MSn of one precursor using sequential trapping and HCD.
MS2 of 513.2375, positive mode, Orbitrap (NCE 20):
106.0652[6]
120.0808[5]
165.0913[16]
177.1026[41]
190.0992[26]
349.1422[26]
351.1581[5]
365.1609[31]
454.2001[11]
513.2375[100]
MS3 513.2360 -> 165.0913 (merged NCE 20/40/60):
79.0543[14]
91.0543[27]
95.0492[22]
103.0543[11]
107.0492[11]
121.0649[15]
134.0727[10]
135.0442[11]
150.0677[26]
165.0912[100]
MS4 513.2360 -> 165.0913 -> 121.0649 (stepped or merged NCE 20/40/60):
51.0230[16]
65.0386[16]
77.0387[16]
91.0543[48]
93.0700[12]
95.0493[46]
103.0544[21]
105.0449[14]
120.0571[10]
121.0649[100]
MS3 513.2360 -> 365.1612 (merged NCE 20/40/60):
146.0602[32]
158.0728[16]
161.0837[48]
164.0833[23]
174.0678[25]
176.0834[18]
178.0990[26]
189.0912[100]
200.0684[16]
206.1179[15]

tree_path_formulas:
C29H32F3N2O3+ -(C19H19F3N2O)-> C10H13O2+ -(C2H4O)-> C8H9O+
C29H32F3N2O3+ -(C9H10NO)-> C20H22F3NO2+
Adduct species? [M+H]+
Elemental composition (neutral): C29H31F3N2O3
SMILES: C(F)(F)(F)c1ccc(CCC2c3cc(OC)c(OC)cc3CCN2C(C(=O)NC)c2ccccc2)cc1
Compound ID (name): Almorexant
